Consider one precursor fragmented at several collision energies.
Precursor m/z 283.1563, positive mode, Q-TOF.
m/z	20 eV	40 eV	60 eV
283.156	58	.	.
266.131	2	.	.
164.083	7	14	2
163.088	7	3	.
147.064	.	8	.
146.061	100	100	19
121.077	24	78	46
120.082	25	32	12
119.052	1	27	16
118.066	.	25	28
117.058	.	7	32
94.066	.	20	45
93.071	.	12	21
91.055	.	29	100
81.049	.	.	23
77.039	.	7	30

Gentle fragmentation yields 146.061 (C9H8NO+) as the main ion, while stronger fragmentation makes 91.055 (C7H7+) the main ion.
By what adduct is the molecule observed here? [M+H]+. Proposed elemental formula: C16H18N4O. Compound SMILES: c1ccc2c(c1)CN(C(=O)NC1CCc3[nH]ncc3C1)C2.
